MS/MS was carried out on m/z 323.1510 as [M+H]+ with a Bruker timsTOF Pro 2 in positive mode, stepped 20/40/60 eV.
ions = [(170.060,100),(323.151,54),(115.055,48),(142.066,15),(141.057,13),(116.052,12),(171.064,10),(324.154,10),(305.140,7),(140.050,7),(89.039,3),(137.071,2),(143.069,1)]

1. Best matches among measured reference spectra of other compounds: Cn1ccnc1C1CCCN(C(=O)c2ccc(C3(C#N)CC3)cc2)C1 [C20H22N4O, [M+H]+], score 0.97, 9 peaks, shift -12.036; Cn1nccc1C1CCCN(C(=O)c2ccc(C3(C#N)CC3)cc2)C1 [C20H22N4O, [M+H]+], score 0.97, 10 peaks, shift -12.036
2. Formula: C18H18N4O2
3. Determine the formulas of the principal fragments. 170.060 C11H8NO+, 142.066 C10H8N+, 115.055 C9H7+
4. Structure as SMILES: N#CC1(c2ccc(C(=O)NC3CC(O)C3n3cccn3)cc2)CC1
